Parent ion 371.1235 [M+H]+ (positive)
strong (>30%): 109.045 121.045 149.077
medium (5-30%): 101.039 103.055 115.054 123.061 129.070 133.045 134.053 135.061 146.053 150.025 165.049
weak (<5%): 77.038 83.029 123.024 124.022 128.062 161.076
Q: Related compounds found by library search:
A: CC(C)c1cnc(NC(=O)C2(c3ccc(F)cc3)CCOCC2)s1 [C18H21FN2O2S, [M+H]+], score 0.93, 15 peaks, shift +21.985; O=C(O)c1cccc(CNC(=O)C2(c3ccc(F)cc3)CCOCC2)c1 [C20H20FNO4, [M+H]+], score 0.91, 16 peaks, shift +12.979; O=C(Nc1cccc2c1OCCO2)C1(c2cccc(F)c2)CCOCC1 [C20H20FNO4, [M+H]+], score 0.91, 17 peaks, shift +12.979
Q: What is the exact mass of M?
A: 370.1151
Q: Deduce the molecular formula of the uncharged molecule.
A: C20H19FN2O2S
Q: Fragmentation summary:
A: 149.077 C10H10F+, 121.045 C8H6F+, 109.045 C7H6F+
Q: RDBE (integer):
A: 12
Q: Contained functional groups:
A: amide; benzene ring; thiazole; aryl fluoride
Q: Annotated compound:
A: N-(1,3-benzothiazol-2-yl)-4-(4-fluorophenyl)-N-methyloxane-4-carboxamide
Q: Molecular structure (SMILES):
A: c1cc(F)ccc1C1(C(=O)N(C)c2nc3ccccc3s2)CCOCC1
Q: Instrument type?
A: Bruker timsTOF Pro 2
Q: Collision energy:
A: 60 eV
Q: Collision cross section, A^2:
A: 185.0
